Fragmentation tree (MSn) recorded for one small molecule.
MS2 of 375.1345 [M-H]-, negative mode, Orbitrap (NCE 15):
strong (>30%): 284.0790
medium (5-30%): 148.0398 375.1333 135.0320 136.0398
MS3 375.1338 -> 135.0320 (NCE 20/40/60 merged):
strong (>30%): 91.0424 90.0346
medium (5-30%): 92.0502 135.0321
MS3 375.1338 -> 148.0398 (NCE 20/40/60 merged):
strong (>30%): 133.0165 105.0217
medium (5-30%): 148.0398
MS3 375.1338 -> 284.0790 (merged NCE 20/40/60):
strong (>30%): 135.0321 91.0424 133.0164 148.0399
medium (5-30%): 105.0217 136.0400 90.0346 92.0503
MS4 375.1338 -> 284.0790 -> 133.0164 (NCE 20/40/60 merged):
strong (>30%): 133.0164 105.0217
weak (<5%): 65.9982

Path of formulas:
C22H19N2O4- -(C15H14NO2)-> C7H5NO2-
C22H19N2O4- -(C14H13NO2)-> C8H6NO2-
C22H19N2O4- -(C7H7)-> C15H12N2O4-
Question: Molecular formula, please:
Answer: C22H20N2O4
Question: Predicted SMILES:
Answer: COc1cccc(C=NNc2ccccc2C(=O)O)c1OCc1ccccc1
